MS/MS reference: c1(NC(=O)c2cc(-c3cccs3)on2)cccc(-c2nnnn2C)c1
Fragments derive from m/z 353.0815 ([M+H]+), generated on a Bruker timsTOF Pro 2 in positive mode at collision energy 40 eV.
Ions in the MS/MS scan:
Tall, above 30% of base peak: 159.0561 [C9H7N2O+] / 177.9963 [C8H4NO2S+]
Medium, 5-30%: 110.9906 / 132.0688 / 145.0402 / 310.0655
Short, below 5%: 90.0345 [C6H4N+] / 122.0064 [C6H4NS+] / 174.0669
